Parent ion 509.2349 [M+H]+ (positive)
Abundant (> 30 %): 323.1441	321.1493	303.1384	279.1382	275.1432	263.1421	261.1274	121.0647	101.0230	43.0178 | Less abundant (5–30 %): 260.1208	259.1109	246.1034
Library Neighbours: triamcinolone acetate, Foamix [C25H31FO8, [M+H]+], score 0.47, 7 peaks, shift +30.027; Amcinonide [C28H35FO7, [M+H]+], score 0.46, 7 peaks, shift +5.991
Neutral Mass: 508.2273
Candidate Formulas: C22H40N2O7S2 (-0.1 ppm), C27H34F2O7 (+0.7 ppm), C26H38ClN2O4P (+3.6 ppm); 151 CHNOPSFCl formulas within 5 ppm
Formula: C27H34F2O7
Fragments: 321.1493 C18H22FO4+, 260.1208 C16H17FO2+, 121.0647 C8H9O+, 101.0230 C4H5O3+, 43.0178 C2H3O+
Smiles: CCCC(=O)OC1(C(=O)COC(C)=O)CCC2C3CC(F)C4=CC(=O)C=CC4(C)C3(F)C(O)CC21C
Name: difluprednate
Instrument: Orbitrap ID-X
Collision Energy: stepped or merged NCE 15/20/60
